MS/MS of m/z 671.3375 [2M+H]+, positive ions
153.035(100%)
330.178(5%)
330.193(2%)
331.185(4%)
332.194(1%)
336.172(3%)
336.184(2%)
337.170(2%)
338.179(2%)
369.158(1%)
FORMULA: C17H22FN3O3
FRAGMENTS: 336.172 C17H23FN3O3+
RDBE: 8
INSTRUMENT: Bruker timsTOF Pro 2
COLLISION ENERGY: 60 eV
CCS: 247.6
